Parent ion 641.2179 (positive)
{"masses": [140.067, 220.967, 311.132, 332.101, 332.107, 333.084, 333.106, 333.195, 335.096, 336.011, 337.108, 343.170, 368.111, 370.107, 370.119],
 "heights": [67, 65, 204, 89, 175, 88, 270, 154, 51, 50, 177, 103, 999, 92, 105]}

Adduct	[2M+Na]+
Neutral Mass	309.1147
Formula	C14H19N3O3S
Precursor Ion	C28H38N6NaO6S2+
Smiles	Cc1cc(S(=O)(=O)N(C)Cc2nc(CC)no2)ccc1C
Instrument	Bruker timsTOF Pro 2
Collision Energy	20/40/60 eV combined
Ccs	235.6
